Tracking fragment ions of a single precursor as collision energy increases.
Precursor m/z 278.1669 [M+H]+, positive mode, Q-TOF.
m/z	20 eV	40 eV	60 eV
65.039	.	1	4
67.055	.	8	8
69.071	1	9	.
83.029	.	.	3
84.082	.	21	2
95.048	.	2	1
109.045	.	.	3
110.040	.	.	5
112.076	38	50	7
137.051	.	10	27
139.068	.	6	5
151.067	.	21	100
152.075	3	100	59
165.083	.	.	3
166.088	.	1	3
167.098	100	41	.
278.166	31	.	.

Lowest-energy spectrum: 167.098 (C9H12FN2+) on top. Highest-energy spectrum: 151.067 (C8H8FN2+) on top.
Q: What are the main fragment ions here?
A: 167.098 C9H12FN2+; 152.075 C8H9FN2+; 151.067 C8H8FN2+; 137.051 C7H6FN2+; 112.076 C6H10NO+; 84.082 C5H10N+
Q: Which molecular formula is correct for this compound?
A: C15H20FN3O
Q: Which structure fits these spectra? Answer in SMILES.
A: CN1CCN(C(=O)C2CCC(N)C2)c2ccc(F)cc21
